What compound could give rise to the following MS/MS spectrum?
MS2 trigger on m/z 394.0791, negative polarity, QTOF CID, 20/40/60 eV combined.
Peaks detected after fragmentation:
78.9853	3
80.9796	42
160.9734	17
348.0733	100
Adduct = [M+HCOO]-
Neutral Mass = 349.0806
Precursor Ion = C18H20NO5S2-
Fragments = 348.0733 C17H18NO3S2-; 160.9734 C5H5O2S2-; 80.9796 C4HS-
Neutral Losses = CH2O2 (formic acid from the adduct) to 348.0733
Formula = C17H19NO3S2
Rdbe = 9
Groups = amide, benzene ring, thiophene
Smiles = CS(=O)(=O)c1cc(C(=O)NCCC2CCc3ccccc32)cs1
